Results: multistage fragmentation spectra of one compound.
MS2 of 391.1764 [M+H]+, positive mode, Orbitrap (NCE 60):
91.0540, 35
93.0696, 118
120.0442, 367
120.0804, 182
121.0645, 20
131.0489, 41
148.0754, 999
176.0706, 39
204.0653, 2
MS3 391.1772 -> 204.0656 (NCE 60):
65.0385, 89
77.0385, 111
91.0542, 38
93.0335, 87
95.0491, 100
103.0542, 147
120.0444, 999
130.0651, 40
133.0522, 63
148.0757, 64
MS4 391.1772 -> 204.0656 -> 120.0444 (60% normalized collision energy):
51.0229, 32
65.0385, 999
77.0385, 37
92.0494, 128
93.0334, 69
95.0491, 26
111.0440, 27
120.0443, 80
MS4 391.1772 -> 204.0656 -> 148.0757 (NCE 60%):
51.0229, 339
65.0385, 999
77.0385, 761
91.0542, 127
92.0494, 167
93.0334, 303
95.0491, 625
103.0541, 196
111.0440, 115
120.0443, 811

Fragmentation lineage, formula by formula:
C22H23N4O3+ -(C11H13N3)-> C11H10NO3+ -(C4H4O2)-> C7H6NO+
C22H23N4O3+ -(C11H13N3)-> C11H10NO3+ -(C2O2)-> C9H10NO+
Formula	C22H22N4O3
Smiles	CC1Oc2ccccc2N(CC(=O)NCc2ccccc2Cn2ccnc2)C1=O
